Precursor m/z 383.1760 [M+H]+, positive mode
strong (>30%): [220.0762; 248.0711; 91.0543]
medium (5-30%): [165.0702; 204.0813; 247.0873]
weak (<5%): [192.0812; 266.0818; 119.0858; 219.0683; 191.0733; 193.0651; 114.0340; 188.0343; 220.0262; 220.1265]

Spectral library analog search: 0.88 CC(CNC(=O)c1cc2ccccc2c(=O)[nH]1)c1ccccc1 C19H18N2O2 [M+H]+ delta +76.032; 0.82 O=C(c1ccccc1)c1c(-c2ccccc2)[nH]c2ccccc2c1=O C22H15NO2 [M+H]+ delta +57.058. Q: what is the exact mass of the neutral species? 382.1681. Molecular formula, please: C25H22N2O2. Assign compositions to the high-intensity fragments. 248.0711 C16H10NO2+, 247.0873 C16H11N2O+, 220.0762 C15H10NO+, 204.0813 C15H10N+, 192.0812 C14H10N+, 91.0543 C7H7+. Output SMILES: CCC(NC(=O)c1c(O)c(-c2ccccc2)nc2ccccc12)c1ccccc1. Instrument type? Orbitrap ID-X. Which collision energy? NCE 60.
